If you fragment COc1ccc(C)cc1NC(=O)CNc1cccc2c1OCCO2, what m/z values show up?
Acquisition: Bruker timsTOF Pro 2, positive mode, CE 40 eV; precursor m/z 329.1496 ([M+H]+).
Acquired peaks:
s [over 30%]:
164.071 [C9H10NO2+]
m [5 to 30%]:
136.040 [C7H6NO2+]
w [up to 5%]:
109.029 [C6H5O2+]
CCS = 181.8
